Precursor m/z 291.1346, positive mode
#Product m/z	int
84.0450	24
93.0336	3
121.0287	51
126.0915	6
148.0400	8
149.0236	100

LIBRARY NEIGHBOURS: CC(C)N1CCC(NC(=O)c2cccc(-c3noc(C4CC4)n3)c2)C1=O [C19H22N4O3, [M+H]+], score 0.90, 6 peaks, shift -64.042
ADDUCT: [M+H]+
FORMULA: C15H18N2O4
PRECURSOR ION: C15H19N2O4+
FRAGMENTS: 149.0236 C8H5O3+; 121.0287 C7H5O2+; 84.0450 C4H6NO+
RDBE: 8
GROUPS: carboxylic acid, amide, lactam, benzene ring
SMILES: CC(C)N1CCC(NC(=O)c2cccc(C(=O)O)c2)C1=O
INSTRUMENT: Bruker timsTOF Pro 2
COLLISION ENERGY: 40 eV
CCS: 170.9
